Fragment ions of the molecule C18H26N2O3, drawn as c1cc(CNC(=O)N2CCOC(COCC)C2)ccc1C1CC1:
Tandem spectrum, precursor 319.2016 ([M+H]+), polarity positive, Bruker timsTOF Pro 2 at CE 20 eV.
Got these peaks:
below 5%: 128.070 74.060
5-30%: 319.202 273.161 172.097 100.076
above 30% of base peak: 146.118 131.086
Ion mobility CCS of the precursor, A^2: 180.5
